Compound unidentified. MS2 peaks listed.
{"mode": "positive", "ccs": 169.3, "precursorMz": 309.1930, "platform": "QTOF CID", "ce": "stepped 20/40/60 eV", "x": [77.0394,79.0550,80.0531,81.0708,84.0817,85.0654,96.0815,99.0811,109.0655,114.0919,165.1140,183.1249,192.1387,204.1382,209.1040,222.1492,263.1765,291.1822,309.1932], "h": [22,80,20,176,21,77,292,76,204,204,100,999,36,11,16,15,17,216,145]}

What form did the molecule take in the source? [M+H]+
Calculate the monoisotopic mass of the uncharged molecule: 308.1848
Best-matching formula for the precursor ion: C15H25N4O3+
Main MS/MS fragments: 291.1822 C15H23N4O2+, 183.1249 C8H15N4O+, 165.1140 C8H13N4+, 114.0919 C6H12NO+, 109.0655 C7H9O+, 96.0815 C6H10N+, 81.0708 C6H9+, 79.0550 C6H7+
Any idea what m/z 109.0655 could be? C7H9O+
Neutral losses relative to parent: H2O (water) to 291.1822
Which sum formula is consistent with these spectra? C15H24N4O3
What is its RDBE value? 6
Structural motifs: amide; alcohol; piperidine
What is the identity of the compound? 1-(1-hydroxycyclohexanecarbonyl)-3-[(1H-1,2,3-triazol-1-yl)methyl]piperidin-3-ol
Putative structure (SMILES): C(n1ccnn1)C1(O)CCCN(C(=O)C2(O)CCCCC2)C1
